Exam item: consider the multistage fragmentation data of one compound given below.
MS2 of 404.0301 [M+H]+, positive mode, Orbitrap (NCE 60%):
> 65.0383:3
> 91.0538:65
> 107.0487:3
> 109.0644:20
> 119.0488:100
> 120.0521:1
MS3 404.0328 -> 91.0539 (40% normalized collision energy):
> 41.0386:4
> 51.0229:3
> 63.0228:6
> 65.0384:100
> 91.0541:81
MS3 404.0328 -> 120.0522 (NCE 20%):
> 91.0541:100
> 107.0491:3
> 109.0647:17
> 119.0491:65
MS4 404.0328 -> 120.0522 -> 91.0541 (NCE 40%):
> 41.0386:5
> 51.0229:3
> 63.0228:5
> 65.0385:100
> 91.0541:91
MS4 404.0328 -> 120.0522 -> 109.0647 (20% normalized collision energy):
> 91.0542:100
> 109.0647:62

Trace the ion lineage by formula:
C19H19BrNO2S+ -(C12H12BrNO2S)-> C7H7+
1. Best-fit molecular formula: C19H18BrNO2S
2. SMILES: Cc1ccccc1C(=O)Oc1ccc(Br)cc1C(=S)N1CCCC1
